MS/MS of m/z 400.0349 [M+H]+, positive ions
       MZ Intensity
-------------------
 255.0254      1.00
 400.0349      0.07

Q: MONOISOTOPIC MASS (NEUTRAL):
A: 399.0278
Q: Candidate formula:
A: C16H15ClFN3O2S2
Q: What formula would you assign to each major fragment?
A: 255.0254 C10H11N2O2S2+
Q: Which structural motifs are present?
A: aniline nitrogen; sulfonamide; benzene ring; thiophene; pyrazole; aryl fluoride; aryl chloride
Q: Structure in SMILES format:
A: c1(-c2c(C)sc(C)c2S(=O)(=O)Nc2ccc(F)c(Cl)c2)cc(C)[nH]n1
Q: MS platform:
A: Orbitrap ID-X
Q: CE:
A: 20% (normalized)
